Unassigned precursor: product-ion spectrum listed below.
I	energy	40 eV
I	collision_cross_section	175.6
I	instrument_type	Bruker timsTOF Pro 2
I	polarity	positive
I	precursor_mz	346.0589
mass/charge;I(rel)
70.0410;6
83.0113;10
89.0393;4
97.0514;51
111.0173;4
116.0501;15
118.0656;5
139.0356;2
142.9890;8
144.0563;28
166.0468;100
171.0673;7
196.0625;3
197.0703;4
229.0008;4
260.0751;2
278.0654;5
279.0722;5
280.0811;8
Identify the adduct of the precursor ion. [M+H]+
Annotated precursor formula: C12H11F3N5O2S+
Which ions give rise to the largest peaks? 229.0008 C4H4F3N4O2S+; 118.0656 C8H8N+; 97.0514 C3H5N4+; 83.0113 C2H2F3+; 70.0410 C2H4N3+
From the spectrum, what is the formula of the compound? C12H10F3N5O2S
Q: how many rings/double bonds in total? 9
Groups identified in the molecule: aniline nitrogen, nitrile, sulfonamide, benzene ring, trifluoromethyl
Give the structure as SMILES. Cc1ccc(C#N)cc1S(=O)(=O)Nc1ncn(CC(F)(F)F)n1
Name: 5-cyano-2-methyl-N-[1-(2,2,2-trifluoroethyl)-1H-1,2,4-triazol-3-yl]benzene-1-sulfonamide
